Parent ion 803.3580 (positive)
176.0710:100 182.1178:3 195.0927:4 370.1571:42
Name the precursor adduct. [2M+H]+
Which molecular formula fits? C21H24FN3O4
Assign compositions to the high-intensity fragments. 195.0927 C10H12FN2O+; 182.1178 C10H16NO2+; 176.0710 C10H10NO2+
What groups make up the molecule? ester; amide; lactam; methoxy; benzene ring; aryl fluoride
2D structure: CCCc1c(C(=O)Nc2ccc(F)c(N3CCCC3=O)c2)[nH]c(C)c1C(=O)OC
MS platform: Bruker timsTOF Pro 2
CE: 60 eV
Collision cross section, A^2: 276.7
